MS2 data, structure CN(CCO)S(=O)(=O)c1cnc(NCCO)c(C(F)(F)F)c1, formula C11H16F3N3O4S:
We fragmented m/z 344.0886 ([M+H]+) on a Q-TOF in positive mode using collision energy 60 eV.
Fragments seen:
data = [
    (188.057, 100),
    (187.049, 56, "C8H6F3N2+"),
    (149.052, 50),
    (168.050, 38),
    (167.042, 36),
    (127.024, 24),
    (128.031, 23, "C6H4F2N+"),
    (148.043, 22),
    (169.058, 19, "C8H7F2N2+"),
    (141.027, 18),
    (117.045, 14),
    (205.059, 13, "C8H8F3N2O+"),
    (177.065, 11, "C7H8F3N2+"),
    (123.036, 9),
    (119.061, 9, "C7H7N2+"),
    (141.040, 8)
]
